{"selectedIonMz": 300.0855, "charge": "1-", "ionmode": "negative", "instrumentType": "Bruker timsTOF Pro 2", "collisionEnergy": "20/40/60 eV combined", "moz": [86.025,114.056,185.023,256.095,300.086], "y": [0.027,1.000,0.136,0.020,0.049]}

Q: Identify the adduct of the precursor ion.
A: [M-H]-
Q: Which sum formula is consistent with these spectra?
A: C14H14F3NO3
Q: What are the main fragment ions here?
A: 185.023 C9H4F3O-, 114.056 C5H8NO2-
Q: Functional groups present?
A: carboxylic acid; amide; benzene ring; trifluoromethyl
Q: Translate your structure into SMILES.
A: O=C(O)CN(C(=O)Cc1ccccc1C(F)(F)F)C1CC1
